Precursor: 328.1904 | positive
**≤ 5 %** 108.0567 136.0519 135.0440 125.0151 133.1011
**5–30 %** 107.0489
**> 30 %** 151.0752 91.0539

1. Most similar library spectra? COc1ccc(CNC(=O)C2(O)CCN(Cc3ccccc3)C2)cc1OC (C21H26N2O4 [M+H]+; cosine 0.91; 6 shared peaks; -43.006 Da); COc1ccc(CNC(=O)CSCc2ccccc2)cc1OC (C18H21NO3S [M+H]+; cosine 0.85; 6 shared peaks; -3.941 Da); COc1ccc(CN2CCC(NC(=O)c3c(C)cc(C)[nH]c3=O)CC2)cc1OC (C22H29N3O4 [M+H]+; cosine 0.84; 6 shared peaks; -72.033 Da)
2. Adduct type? [M+H]+
3. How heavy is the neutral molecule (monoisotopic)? 327.1834
4. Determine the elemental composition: C20H25NO3
5. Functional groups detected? amide; methoxy; benzene ring
6. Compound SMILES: COc1ccc(CC(=O)NCCCCc2ccccc2)cc1OC
7. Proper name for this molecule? 2-(3,4-dimethoxyphenyl)-N-(4-phenylbutyl)acetamide
8. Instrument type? Orbitrap ID-X
9. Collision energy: 60% (normalized)
